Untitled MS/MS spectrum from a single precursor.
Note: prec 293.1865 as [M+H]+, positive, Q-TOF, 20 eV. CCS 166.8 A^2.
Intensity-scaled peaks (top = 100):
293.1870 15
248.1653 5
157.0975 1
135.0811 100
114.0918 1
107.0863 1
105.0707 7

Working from [M+H]+: M = 293.1865 - 1.0073 = 292.1792 Da.
The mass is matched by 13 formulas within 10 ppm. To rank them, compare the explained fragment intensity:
C16H24N2O3 +1.8 ppm, 100%
C9H24N8OS -0.5 ppm, 8%
C10H25N6O2P +5.3 ppm, 8%
C9H21FN8O2 +7.1 ppm, 8%
C14H21FN6 -6.7 ppm, 7%
Fragment-based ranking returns C16H24N2O3; error = +1.8 ppm, RDBE = 6.
Fragment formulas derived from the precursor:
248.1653 C15H22NO2+, loss of formamide (or NH3 + CO) (CH3NO)
135.0811 C9H11O+, loss of C7H14N2O2
105.0707 C8H9+, loss of C8H16N2O3
Possible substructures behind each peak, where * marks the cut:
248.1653 *C1(COC)CCCN1Cc1cc(C)ccc1OC
135.0811 *Cc1cc(C)ccc1OC
105.0707 *Cc1cc(C)ccc1*
The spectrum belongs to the C16H24N2O3 compound COCC1(C(N)=O)CCCN1Cc1cc(C)ccc1OC.
